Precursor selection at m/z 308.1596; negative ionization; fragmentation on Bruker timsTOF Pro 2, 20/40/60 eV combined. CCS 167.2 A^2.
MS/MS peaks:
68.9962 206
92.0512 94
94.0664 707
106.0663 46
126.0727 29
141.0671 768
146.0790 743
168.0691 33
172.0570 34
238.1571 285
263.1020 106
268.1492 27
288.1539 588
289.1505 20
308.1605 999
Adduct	[M-H]-
Neutral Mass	309.1664
Precursor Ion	C13H21F3N3O2-
Fragments	146.0790 C7H10F2N-; 141.0671 C6H9N2O2-; 94.0664 C6H8N-
Formula	C13H22F3N3O2
Smiles	CC(NC(=O)NC(C1CCCC1)C(F)(F)F)C(=O)N(C)C
